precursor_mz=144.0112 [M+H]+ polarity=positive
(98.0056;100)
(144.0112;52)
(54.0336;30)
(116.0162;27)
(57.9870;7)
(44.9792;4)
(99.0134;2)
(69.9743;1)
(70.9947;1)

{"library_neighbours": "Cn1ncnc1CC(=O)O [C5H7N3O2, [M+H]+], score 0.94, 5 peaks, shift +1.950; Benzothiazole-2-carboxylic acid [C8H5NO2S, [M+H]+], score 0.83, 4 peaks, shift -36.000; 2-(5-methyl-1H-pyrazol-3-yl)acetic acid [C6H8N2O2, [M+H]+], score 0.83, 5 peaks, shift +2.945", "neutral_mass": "143.0041", "candidate_formulas": "C5H5NO2S (-1.2 ppm)", "formula": "C5H5NO2S", "precursor_ion": "C5H6NO2S+", "smiles": "O=C(O)Cc1nccs1", "instrument": "Orbitrap ID-X", "collision_energy": "merged NCE 20/30/60"}
